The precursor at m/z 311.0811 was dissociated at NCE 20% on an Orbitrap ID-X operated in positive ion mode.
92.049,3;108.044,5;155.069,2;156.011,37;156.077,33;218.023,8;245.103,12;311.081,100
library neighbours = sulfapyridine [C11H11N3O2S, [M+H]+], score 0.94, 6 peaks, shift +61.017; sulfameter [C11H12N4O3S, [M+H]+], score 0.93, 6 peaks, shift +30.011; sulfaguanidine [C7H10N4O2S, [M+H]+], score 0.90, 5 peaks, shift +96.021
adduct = [M+H]+
formula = C12H14N4O4S
precursor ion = C12H15N4O4S+
rdbe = 8
name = sulfadimethoxine
smiles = O=S(=O)(Nc1cc(OC)nc(OC)n1)c1ccc(N)cc1
